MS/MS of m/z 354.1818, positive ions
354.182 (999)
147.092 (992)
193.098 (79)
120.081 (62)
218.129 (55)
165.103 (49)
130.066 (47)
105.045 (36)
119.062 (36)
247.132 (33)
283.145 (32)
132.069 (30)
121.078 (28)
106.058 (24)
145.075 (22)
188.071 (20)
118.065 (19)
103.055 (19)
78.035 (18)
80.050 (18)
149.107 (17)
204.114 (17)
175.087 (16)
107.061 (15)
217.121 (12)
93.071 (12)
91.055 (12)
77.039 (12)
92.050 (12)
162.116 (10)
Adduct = [M+H]+
Candidate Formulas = C15H26F3N3OS (-1.0 ppm), C20H23N3O3 (+1.6 ppm), C12H27N5O5S (+3.5 ppm), C15H29FNO5P (-6.3 ppm), C16H19N9O (+9.3 ppm); 48 CHNOPSFCl formulas within 10 ppm
Formula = C20H23N3O3
Fragments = 218.129 C12H16N3O+; 193.098 C10H13N2O2+; 165.103 C9H13N2O+; 147.092 C9H11N2+; 130.066 C9H8N+; 120.081 C8H10N+; 119.062 C7H7N2+; 105.045 C6H5N2+
Smiles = O=C(c1cc(N2CCCC2)ccn1)N1CCOC(c2cccc(O)c2)C1
Instrument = Bruker timsTOF Pro 2
Collision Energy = 20/40/60 eV combined
Ccs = 187.5
